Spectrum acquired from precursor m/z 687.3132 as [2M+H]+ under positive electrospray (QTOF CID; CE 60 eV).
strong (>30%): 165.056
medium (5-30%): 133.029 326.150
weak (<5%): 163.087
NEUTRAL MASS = 343.1532
FORMULA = C18H21N3O4
PRECURSOR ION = C36H43N6O8+
FRAGMENTS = 326.150 C18H20N3O3+, 165.056 C9H9O3+, 133.029 C8H5O2+
NAME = 5-{[(1-cyclopentyl-1H-pyrazol-3-yl)formamido]methyl}-2-methoxybenzoic acid
SMILES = COc1ccc(CNC(=O)c2ccn(C3CCCC3)n2)cc1C(=O)O
